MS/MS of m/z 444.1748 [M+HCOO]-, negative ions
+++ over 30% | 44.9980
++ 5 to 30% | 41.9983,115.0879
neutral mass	399.1770
formula	C19H24F3N3O3
fragments	115.0879 C5H11N2O-; 41.9983 CNO-
diagnostic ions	41.9983 = cyanate
rdbe	8
smiles	CC(C)N(CC(N)=O)C(=O)C1CCN(C(=O)c2ccc(C(F)(F)F)cc2)CC1
instrument	Orbitrap ID-X
collision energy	60% (normalized)
